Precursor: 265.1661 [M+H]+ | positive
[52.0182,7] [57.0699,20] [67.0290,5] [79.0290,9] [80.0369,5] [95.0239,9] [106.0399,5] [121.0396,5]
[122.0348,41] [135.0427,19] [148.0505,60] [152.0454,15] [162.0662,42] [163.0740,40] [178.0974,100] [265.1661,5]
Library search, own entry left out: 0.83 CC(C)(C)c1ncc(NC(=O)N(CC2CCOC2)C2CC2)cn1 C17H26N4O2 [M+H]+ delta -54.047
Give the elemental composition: C13H20N4O2
Which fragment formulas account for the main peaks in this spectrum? 178.0974 C9H12N3O+, 163.0740 C8H9N3O+, 162.0662 C8H8N3O+, 148.0505 C7H6N3O+, 122.0348 C5H4N3O+
Which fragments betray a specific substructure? 57.0699 = butyl cation
Structure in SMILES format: n1cc(NC(=O)N2CCOCC2)cnc1C(C)(C)C
Instrument: Orbitrap ID-X, MSn scans merged into one pseudo-MS2
CE: merged NCE 20/30/40/60
